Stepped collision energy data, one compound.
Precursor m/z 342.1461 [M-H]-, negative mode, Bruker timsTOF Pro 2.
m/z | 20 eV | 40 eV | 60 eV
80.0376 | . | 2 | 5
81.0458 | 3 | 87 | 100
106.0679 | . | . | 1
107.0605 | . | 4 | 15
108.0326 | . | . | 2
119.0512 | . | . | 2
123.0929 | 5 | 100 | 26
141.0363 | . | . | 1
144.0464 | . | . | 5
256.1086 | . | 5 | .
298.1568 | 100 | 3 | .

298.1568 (C17H20N3O2-) rules the low-energy spectrum, and 81.0458 (C4H5N2-) rules the high-energy one.
Fragments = 298.1568 C17H20N3O2-, 123.0929 C7H11N2-, 107.0605 C6H7N2-, 81.0458 C4H5N2-
Formula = C18H21N3O4
Smiles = Cc1c(C(=O)NC(C(=O)O)c2ccc3c(c2)CCO3)cnn1C(C)C
Name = 2-(2,3-dihydro-1-benzofuran-5-yl)-2-{[5-methyl-1-(propan-2-yl)-1H-pyrazol-4-yl]formamido}acetic acid
